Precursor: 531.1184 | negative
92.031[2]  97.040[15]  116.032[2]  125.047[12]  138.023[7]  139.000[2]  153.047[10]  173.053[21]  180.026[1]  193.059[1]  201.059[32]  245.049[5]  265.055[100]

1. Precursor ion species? [2M-H]-
2. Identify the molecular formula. C8H9F3N4O3
3. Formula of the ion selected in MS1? C16H17F6N8O6-
4. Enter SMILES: C(C(=O)O)C(NC(=O)c1cn(C)nn1)C(F)(F)F
5. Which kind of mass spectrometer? Bruker timsTOF Pro 2
6. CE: 40 eV
7. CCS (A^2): 194.0
